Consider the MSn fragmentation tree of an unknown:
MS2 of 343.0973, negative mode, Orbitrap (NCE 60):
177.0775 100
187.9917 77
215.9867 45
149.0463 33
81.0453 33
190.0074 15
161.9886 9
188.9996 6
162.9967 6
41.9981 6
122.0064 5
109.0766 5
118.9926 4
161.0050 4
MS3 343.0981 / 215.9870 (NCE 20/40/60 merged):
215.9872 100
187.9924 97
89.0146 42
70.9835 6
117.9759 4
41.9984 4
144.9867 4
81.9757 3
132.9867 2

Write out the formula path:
C15H15N6O2S-, minus C6H13N3 gives C9H2N3O2S-
- PRECURSOR_TYPE: [M-H]-
- Anyone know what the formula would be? C15H16N6O2S
- SMILES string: CCn1nc(C)cc1C(=O)Nc1nc(-c2c[nH]c(C(N)=O)c2)cs1
